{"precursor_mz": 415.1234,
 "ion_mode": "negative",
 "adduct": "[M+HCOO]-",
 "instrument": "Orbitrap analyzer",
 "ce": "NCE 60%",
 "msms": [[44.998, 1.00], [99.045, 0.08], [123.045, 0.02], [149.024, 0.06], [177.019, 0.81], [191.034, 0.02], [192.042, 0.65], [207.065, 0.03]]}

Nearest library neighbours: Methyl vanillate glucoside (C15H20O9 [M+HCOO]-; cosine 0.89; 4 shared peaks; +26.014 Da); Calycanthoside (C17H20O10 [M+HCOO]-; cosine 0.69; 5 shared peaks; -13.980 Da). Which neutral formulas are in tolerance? C14H19F5N4S (+0.4 ppm), C21H20ClFN2O (+1.0 ppm), C9H17F3N10OS (-2.1 ppm), C17H22O9 (-3.2 ppm); 59 CHNOPSFCl formulas within 5 ppm. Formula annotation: C17H22O9. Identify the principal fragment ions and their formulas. 207.065 C11H11O4-; 192.042 C10H8O4-; 149.024 C8H5O3-; 99.045 C5H7O2-; 44.998 CHO2-.
